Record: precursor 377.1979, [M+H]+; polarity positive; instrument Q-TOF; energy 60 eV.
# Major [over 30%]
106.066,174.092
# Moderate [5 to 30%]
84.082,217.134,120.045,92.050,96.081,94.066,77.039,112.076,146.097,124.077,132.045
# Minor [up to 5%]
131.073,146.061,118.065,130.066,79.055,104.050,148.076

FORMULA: C22H24N4O2
FRAGMENTS: 174.092 C11H12NO+, 106.066 C7H8N+, 84.082 C5H10N+
SMILES: Cc1ccc(-c2noc(CN3CCCC(C(=O)Nc4ccccc4)C3)n2)cc1
